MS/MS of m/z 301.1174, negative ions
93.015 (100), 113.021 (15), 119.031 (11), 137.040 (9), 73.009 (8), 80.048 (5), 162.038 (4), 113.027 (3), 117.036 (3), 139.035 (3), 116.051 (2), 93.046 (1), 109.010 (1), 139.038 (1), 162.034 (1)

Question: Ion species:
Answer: [M-H]-
Question: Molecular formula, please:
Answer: C14H17F3N2O2
Question: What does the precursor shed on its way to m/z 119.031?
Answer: C6H12F2N2O2
Question: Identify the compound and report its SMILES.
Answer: CC(NC(=O)N1CC(F)CC1CO)c1ccc(F)cc1F
Question: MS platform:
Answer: Bruker timsTOF Pro 2
Question: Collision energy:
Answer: 60 eV
Question: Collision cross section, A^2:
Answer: 166.5
